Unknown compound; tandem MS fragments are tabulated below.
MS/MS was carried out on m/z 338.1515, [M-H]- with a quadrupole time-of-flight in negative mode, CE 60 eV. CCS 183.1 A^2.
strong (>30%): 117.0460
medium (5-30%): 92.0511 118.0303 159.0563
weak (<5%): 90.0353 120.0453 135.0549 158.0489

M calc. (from [M-H]-): 338.1515 + 1.0073 = 339.1588 Da
formula_candidates=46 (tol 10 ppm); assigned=C19H21N3O3; error=+1.4 ppm; rdbe=11
MS2 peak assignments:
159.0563 C9H7N2O-, loss of C10H13NO2
120.0453 C7H6NO-, loss of C12H14N2O2
118.0303 C7H4NO-, loss of C12H16N2O2
117.0460 C7H5N2-, loss of C12H15NO3
92.0511 C6H6N-, loss of C13H14N2O3
Candidate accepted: CCC1CN(CC(=O)Nc2ccccc2C(N)=O)c2ccccc2O1, C19H21N3O3.
